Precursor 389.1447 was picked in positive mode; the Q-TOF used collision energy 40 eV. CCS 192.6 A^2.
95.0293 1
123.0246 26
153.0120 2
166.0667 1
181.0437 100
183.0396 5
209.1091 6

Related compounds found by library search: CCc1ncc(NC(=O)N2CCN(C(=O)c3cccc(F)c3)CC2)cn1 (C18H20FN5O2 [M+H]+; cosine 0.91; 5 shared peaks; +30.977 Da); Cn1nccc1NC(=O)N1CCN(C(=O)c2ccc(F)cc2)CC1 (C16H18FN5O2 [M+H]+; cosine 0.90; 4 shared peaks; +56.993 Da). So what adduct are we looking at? [M+H]+. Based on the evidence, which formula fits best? C19H21FN4O2S. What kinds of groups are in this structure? amide, urea, benzene ring, piperazine, thiazole, aryl fluoride. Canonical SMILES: O=C(Nc1nc2c(s1)CCCC2)N1CCN(C(=O)c2ccc(F)cc2)CC1.
